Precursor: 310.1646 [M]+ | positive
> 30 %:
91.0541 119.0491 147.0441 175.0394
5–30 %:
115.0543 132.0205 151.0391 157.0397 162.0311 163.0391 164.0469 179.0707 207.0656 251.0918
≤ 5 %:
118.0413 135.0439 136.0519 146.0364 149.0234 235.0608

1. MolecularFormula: C16H24NO5+
2. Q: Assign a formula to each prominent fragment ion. 207.0656 C11H11O4+; 175.0394 C10H7O3+; 147.0441 C9H7O2+; 119.0491 C8H7O+; 91.0541 C7H7+
3. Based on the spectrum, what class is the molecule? Phenylpropanoids and polyketides > Cinnamic acids and derivatives > Hydroxycinnamic acids and derivatives
4. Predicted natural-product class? Shikimates and Phenylpropanoids / Phenylpropanoids (C6-C3) / Cinnamic acids and derivatives
5. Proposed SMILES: COc1cc(C=CC(=O)OCC[N+](C)(C)C)cc(OC)c1O
6. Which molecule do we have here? sinapine iodide
7. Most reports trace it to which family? Brassicaceae
8. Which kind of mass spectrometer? Orbitrap ID-X
9. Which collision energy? NCE 60
